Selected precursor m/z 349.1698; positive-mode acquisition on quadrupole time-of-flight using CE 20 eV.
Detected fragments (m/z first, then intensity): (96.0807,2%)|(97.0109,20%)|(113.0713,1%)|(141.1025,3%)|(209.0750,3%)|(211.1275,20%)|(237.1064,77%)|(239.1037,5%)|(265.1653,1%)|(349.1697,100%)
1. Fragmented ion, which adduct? [M+H]+
2. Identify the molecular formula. C17H24N4O2S
3. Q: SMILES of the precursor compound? Cc1cc(CNC(=O)NCC2CCCN(Cc3cccs3)C2)no1
4. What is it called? 3-[(5-methyl-1,2-oxazol-3-yl)methyl]-1-({1-[(thiophen-2-yl)methyl]piperidin-3-yl}methyl)urea
